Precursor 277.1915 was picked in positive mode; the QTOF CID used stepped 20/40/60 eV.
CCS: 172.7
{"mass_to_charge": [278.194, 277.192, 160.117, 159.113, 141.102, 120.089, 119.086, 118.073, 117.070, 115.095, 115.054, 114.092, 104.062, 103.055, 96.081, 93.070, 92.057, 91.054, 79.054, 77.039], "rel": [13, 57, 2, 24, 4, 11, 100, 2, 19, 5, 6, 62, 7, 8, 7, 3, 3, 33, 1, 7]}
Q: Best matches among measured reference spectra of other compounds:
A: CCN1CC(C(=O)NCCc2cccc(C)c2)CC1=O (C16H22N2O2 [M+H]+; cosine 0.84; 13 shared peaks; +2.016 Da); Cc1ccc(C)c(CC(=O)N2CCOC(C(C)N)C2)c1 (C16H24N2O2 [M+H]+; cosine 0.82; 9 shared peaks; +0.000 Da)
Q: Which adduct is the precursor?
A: [M+H]+
Q: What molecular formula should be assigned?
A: C16H24N2O2
Q: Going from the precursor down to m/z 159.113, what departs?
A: C9H10
Q: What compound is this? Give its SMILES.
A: Cc1ccccc1C(C)NC(=O)CN1CCC(O)CC1
